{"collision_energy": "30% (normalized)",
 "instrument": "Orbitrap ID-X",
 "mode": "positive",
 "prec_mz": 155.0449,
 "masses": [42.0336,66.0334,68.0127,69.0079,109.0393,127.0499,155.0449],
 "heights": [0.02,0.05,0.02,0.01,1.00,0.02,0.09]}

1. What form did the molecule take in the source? [M+H]+
2. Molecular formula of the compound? C6H6N2O3
